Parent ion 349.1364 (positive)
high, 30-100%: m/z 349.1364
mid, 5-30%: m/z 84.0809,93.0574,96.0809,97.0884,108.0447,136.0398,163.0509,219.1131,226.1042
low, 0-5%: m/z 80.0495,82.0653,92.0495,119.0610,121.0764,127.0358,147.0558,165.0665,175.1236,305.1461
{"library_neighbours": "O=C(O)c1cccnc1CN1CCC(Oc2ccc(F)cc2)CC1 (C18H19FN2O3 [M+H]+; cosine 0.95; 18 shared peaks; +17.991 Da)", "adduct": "[M+H]+", "formula": "C18H18F2N2O3", "precursor_ion": "C18H19F2N2O3+", "fragments": "226.1042 C12H14F2NO+; 136.0398 C7H6NO2+; 93.0574 C6H7N+", "diagnostic_ions": "84.0809 = tetrahydropyridinium (piperidine type)", "groups": "carboxylic acid; tertiary amine; benzene ring; pyridine; piperidine; aryl fluoride", "smiles": "O=C(O)c1cccnc1CN1CCC(Oc2ccc(F)cc2F)CC1", "instrument": "Bruker timsTOF Pro 2", "collision_energy": "stepped 20/40/60 eV", "ccs": "180.1"}
